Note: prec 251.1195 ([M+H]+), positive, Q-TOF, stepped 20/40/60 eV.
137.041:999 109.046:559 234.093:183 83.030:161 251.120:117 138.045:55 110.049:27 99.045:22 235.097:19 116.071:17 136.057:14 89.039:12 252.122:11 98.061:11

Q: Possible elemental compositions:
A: C14H19O2P (-0.2 ppm), C6H15FN8S (-0.9 ppm), C13H15FN2O2 (+1.9 ppm); 13 CHNOPSFCl formulas within 10 ppm
Q: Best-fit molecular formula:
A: C13H15FN2O2
Q: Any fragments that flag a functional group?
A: 109.046 = fluorobenzyl
Q: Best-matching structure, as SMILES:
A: N(C(=O)c1ccc(F)c(C)c1)C1CCC(=O)NC1
Q: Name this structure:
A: 4-fluoro-3-methyl-N-(6-oxopiperidin-3-yl)benzamide
